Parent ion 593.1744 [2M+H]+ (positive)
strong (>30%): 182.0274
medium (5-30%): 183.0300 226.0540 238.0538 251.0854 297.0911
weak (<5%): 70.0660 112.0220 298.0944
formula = C13H16N2O4S
fragments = 238.0538 C11H12NO3S+, 226.0540 C10H12NO3S+, 182.0274 C8H8NO2S+, 70.0660 C4H8N+
diagnostic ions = 70.0660 = pyrrolinium (proline/pyrrolidine immonium)
groups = carboxylic acid, amide, pyrrolidine, thiophene
smiles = CC(=O)NCc1ccc(C(=O)N2CCCC2C(=O)O)s1
instrument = Bruker timsTOF Pro 2
collision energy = 40 eV
ccs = 228.0
